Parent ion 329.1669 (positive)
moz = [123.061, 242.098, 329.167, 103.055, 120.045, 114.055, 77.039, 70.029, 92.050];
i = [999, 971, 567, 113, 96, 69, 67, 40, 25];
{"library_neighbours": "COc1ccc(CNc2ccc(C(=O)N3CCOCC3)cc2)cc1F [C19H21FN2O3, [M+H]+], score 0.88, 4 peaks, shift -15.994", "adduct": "[M+H]+", "candidate_formulas": "C21H25ClO (+0.7 ppm), C19H21FN2O2 (+2.8 ppm), C14H27F2O4P (-5.7 ppm); 43 CHNOPSFCl formulas within 10 ppm", "formula": "C19H21FN2O2", "fragments": "242.098 C15H13FNO+, 123.061 C8H8F+, 120.045 C7H6NO+, 114.055 C5H8NO2+, 103.055 C8H7+", "diagnostic_ions": "77.039 = phenyl", "name": "N-[(5-fluoro-2-methylphenyl)methyl]-4-(morpholine-4-carbonyl)aniline", "smiles": "Cc1ccc(F)cc1CNc1ccc(C(=O)N2CCOCC2)cc1", "instrument": "Bruker timsTOF Pro 2", "collision_energy": "stepped 20/40/60 eV", "ccs": "184.9"}
